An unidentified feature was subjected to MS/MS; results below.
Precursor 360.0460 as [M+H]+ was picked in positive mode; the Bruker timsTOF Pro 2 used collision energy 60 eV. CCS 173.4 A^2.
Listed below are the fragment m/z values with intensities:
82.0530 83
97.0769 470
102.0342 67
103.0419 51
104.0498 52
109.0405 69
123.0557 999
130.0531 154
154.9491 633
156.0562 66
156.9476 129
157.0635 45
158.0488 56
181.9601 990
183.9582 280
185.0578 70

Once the [M+H]+ adduct is accounted for, M = 360.0460 - 1.0073 = 359.0387 Da.
Allowing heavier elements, C15H14BrN5O fits at +1.5 ppm (RDBE 11).
Major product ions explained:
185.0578 C10H7N3O+, loss of C5H8BrN2
154.9491 C6H4Br+, loss of C9H11N5O
123.0557 C6H7N2O+, loss of C9H8BrN3
97.0769 C5H9N2+, loss of C10H6BrN3O
82.0530 C4H6N2+, loss of C11H9BrN3O
Possible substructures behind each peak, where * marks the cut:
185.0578 *C(=O)Nc1cnn(-c2ccccc2*)c1
154.9491 *c1ccccc1Br
123.0557 *C(=O)c1cc(C)nn1C
97.0769 *c1cc(C)nn1C
What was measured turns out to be Cc1cc(C(=O)Nc2cnn(-c3ccccc3Br)c2)n(C)n1, i.e. C15H14BrN5O.
